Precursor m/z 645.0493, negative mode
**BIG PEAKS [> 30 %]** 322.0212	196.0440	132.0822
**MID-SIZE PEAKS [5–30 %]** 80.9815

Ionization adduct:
[2M-H]-
MolecularFormula:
C14H13NO4S2
Product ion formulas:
322.0212 C14H12NO4S2-, 196.0440 C9H10NO2S-, 132.0822 C9H10N-, 80.9815 C4HS-
Enter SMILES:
C1c2ccccc2N(S(=O)(=O)c2cc(C(=O)O)cs2)C1C
Instrument:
Bruker timsTOF Pro 2
Collision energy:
20/40/60 eV combined
Collision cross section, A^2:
231.8
